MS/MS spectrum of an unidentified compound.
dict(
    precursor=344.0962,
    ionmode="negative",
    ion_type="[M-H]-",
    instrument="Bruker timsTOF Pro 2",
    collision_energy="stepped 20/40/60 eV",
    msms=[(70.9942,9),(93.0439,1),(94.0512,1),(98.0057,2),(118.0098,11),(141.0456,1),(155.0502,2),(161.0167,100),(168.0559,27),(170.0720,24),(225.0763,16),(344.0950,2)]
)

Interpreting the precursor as [M-H]- gives M = 344.0962 + 1.0073, i.e. 345.1035 Da.
73 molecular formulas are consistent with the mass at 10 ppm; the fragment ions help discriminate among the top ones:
C16H13F2N5O2 -0.7 ppm, 100%
C19H12FN5O +2.6 ppm, 99%
C19H15N5S -3.9 ppm, 94%
C13H14F3N5O3 -4.0 ppm, 100%
C11H16FN7O3S +4.5 ppm, 100%
Coverage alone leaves C16H13F2N5O2 and C13H14F3N5O3 tied. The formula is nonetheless C16H13F2N5O2 (-0.7 ppm, RDBE 12).
Assign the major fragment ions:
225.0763 C12H9N4O-, loss of C4H3F2NO
170.0720 C10H8N3-, loss of C6H4F2N2O2
168.0559 C10H6N3-, loss of C6H6F2N2O2
161.0167 C5H3F2N2O2-, loss of C11H9N3
Proposed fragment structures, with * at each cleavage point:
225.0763 *C(=O)N1CCc2nc[nH]c2C1c1cccnc1
170.0720 *Cc1nc[nH]c1C(*)c1cccnc1
168.0559 *Cc1nc[nH]c1C(*)c1cccnc1
161.0167 *N(*)C(=O)c1ocnc1C(F)F
Final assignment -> 3-{5-[4-(difluoromethyl)-1,3-oxazole-5-carbonyl]-3H,4H,5H,6H,7H-imidazo[4,5-c]pyridin-4-yl}pyridine, C16H13F2N5O2, O=C(c1ocnc1C(F)F)N1CCc2nc[nH]c2C1c1cccnc1
